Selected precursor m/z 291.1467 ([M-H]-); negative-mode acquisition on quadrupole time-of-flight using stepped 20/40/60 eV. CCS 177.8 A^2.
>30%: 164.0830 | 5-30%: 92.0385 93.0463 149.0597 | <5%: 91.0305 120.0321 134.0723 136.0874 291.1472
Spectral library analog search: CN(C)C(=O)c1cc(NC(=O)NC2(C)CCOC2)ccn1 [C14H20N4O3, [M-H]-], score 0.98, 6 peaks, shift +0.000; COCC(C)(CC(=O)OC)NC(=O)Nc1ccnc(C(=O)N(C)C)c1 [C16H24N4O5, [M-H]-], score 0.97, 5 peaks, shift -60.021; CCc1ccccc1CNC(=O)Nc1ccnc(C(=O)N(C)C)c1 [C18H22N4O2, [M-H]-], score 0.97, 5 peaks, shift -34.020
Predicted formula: C14H20N4O3
double_bond_equivalents: 7
Structure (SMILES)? CN(C)C(=O)c1cc(NC(=O)NCC2CCCO2)ccn1
